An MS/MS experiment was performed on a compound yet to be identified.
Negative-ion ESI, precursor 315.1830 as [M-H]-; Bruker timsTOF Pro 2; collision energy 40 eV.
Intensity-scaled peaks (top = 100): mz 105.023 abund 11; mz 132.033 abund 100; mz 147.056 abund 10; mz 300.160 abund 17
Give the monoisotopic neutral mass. 316.1899. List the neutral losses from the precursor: CH3 (a methyl radical) to 300.160. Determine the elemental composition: C17H24N4O2. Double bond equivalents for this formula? 8. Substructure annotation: amide; methoxy; tertiary amine; benzene ring; piperidine; pyrazole. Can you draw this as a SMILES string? CCN1CCCC(CNC(=O)c2n[nH]c3c(OC)cccc23)C1.
